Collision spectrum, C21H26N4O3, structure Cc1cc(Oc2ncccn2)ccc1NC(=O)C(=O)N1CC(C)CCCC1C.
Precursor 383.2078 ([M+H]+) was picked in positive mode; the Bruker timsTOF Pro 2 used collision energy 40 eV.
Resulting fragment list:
big peaks: 154.123 [C9H16NO+]; 202.099 [C11H12N3O+]; 228.078 [C12H10N3O2+]
mid-size peaks: 69.071 [C5H9+]; 98.098 [C6H12N+]; 106.066 [C7H8N+]; 109.102 [C8H13+]; 126.129 [C8H16N+]; 169.077 [C11H9N2+]; 185.072 [C11H9N2O+]; 200.083 [C11H10N3O+]; 212.083 [C12H10N3O+]
small peaks: 97.066 [C6H9O+]; 97.102 [C7H13+]; 111.118 [C8H15+]; 112.113 [C7H14N+]; 128.144 [C8H18N+]; 144.069 [C9H8N2+]; 159.094 [C10H11N2+]
CCS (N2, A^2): 209.8
